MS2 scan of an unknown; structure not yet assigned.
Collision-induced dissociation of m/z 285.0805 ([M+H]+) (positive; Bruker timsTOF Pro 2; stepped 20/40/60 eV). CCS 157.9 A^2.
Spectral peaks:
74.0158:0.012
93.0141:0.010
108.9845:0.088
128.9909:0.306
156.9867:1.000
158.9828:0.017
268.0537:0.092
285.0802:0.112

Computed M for [M+H]+: 285.0805 - 1.0073 = 284.0732
Elemental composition C13H14ClFN2O2 (+1.5 ppm, RDBE 7), picked from 38 formulas within 10 ppm.
Subformula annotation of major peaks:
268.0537 C13H12ClFNO2+, loss of ammonia (H3N)
156.9867 C7H3ClFO+, loss of C6H12N2O
128.9909 C6H3ClF+, loss of C7H12N2O2
Parts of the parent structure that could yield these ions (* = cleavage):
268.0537 *C(=O)C1CN(C(=O)c2ccc(F)cc2Cl)CC1C
156.9867 *C(=O)c1ccc(F)cc1Cl
128.9909 *c1ccc(F)cc1Cl
This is (3S,4S)-1-(2-chloro-4-fluorobenzoyl)-4-methylpyrrolidine-3-carboxamide (C13H14ClFN2O2): CC1CN(C(=O)c2ccc(F)cc2Cl)CC1C(N)=O
